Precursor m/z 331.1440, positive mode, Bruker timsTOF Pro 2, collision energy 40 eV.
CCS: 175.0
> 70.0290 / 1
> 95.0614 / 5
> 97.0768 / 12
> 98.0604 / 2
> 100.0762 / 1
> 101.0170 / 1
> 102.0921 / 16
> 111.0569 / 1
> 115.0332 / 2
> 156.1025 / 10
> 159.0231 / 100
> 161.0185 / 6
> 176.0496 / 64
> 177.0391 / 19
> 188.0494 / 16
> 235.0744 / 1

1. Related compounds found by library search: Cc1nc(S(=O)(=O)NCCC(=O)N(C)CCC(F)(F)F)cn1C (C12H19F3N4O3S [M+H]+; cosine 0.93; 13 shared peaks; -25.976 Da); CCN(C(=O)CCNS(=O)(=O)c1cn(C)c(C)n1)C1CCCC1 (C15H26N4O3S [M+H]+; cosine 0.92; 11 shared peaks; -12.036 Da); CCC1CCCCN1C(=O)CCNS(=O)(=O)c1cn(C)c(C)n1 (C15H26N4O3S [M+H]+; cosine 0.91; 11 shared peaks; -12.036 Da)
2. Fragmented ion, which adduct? [M+H]+
3. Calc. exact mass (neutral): 330.1362
4. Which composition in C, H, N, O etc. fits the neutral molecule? C13H22N4O4S
5. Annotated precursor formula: C13H23N4O4S+
6. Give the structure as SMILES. Cc1nc(S(=O)(=O)NCCC(=O)N2CCOCC2C)cn1C
